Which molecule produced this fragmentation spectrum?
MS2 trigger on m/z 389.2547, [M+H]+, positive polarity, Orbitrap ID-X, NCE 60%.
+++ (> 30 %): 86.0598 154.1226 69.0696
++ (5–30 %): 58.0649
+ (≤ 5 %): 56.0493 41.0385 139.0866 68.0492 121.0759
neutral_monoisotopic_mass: 388.2474. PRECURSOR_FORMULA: C21H33N4O3+. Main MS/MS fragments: 154.1226 C9H16NO+; 86.0598 C4H8NO+; 69.0696 C5H9+; 58.0649 C3H8N+; 56.0493 C3H6N+; 41.0385 C3H5+. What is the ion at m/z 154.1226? C9H16NO+. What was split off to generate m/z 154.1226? C12H17N3O2. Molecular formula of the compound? C21H32N4O3. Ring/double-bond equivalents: 8. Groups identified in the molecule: amide, tertiary amine, aniline nitrogen, pyridine, morpholine, pyrrolidine. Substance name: 3-({1-[4-(cyclobutylmethyl)morpholine-3-carbonyl]pyrrolidin-3-yl}oxy)-N,N-dimethylpyridin-2-amine. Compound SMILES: CN(C)c1ncccc1OC1CCN(C(=O)C2COCCN2CC2CCC2)C1.
